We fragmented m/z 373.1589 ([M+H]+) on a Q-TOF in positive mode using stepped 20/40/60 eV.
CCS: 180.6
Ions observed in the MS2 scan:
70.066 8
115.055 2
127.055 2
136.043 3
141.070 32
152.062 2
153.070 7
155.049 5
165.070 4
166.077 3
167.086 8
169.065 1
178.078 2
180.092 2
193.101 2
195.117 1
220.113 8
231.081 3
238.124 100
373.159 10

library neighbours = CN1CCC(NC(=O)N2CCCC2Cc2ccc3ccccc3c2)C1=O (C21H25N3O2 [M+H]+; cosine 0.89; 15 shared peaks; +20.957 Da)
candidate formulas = C15H27F3N2OS2 (-0.2 ppm), C20H24N2O3S (+2.3 ppm), C13H18F6N6 (+5.1 ppm), C15H24F4N2O2S (+5.8 ppm); 94 CHNOPSFCl formulas within 10 ppm
formula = C20H24N2O3S
groups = sulfone, urea, benzene ring, pyrrolidine
smiles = O=C(NC1CCS(=O)(=O)C1)N1CCCC1Cc1cccc2ccccc12
